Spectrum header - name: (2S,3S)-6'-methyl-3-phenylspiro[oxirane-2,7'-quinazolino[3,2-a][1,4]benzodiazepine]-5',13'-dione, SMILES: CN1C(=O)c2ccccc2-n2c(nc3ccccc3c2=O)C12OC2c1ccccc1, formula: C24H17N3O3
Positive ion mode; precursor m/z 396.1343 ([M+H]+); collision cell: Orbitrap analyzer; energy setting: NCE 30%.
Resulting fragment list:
339.113	100
337.097	13
311.118	77
310.110	21
278.093	11
249.066	47
233.071	24
148.076	24
120.081	9
107.049	15
105.033	70
42.034	5
